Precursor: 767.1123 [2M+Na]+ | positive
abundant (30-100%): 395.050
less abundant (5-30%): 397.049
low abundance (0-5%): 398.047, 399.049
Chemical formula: C18H16N2O3S2
Instrument: Bruker timsTOF Pro 2
Collision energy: 40 eV
CCS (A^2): 268.6
